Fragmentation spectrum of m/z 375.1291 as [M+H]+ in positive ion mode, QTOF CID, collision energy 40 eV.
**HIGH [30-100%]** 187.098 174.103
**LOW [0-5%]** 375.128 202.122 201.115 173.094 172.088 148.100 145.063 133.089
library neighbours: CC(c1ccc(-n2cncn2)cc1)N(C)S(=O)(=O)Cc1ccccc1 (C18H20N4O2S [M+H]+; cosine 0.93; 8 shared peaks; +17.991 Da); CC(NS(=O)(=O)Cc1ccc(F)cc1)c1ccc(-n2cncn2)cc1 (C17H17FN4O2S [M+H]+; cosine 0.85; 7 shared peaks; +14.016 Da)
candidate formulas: C19H25Cl2FO2 (+0.7 ppm), C18H19FN4O2S (+1.5 ppm), C14H20F5N2O2P (+9.5 ppm); 118 CHNOPSFCl formulas within 10 ppm
formula: C18H19FN4O2S
groups: sulfonamide, benzene ring, aryl fluoride
smiles: CC(c1ccc(-n2cncn2)cc1)N(C)S(=O)(=O)Cc1ccc(F)cc1
name: 1-(4-fluorophenyl)-N-methyl-N-{1-[4-(1H-1,2,4-triazol-1-yl)phenyl]ethyl}methanesulfonamide
